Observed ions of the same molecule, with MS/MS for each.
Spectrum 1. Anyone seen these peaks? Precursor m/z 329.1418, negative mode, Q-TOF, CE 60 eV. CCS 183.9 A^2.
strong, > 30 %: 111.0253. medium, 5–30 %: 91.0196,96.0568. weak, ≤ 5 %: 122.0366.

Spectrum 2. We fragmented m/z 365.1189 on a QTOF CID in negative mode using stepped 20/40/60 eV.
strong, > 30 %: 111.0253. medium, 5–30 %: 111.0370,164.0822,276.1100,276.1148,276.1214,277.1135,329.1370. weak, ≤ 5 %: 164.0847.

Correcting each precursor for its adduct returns 330.1491 from 329.1418 as [M-H]-, 330.1495 from 365.1189 as [M+Cl]-.
Question: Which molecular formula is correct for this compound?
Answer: C17H19FN4O2
Question: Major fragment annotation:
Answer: from the [M+Cl]- precursor, 276.1148 C14H15FN3O2-; 164.0822 C8H10N3O-; 111.0253 C6H4FO-
Question: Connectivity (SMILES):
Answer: Cc1cc(NC(=O)CCCOc2cccc(F)c2)n(CCC#N)n1
